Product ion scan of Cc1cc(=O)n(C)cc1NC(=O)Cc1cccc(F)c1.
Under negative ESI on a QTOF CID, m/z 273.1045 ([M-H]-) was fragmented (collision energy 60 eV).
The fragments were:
  89.0402(100%) = C7H5-
  109.0456(69%) = C7H6F-
  122.0484(2%) = C6H6N2O-
  122.0517(5%)
  135.0243(5%)
  135.0272(6%)
